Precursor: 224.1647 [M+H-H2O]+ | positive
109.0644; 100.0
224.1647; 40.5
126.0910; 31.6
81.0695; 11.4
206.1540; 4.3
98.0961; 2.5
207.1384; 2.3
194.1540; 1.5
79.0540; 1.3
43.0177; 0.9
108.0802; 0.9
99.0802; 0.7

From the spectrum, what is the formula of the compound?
C13H23NO3
Assign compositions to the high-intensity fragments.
206.1540 C13H20NO+; 126.0910 C7H12NO+; 109.0644 C7H9O+; 81.0695 C6H9+
Neutral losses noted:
H2O (water) to 206.1540
Likely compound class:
Lipids and lipid-like molecules > Fatty Acyls > Fatty amides
Assigned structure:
CC=CC=C(C)C(=O)NC(CO)C(C)(O)CC
Instrument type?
Orbitrap ID-X
Which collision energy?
20% (normalized)
